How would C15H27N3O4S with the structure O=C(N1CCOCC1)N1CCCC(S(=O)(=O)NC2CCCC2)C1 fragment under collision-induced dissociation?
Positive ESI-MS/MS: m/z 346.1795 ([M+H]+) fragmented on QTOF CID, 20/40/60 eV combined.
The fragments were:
tall [30-100%]: 114.056 [C5H8NO2+]	191.049	197.129 [C10H17N2O2+]	261.091 [C10H17N2O4S+]	346.180 [C15H28N3O4S+]
medium [5-30%]: 84.082 [C5H10N+]	110.061 [C6H8NO+]
short [0-5%]: 70.030 [C3H4NO+]	97.088	130.031 [C5H8NOS+]	195.150	262.104	262.147
CCS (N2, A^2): 180.8
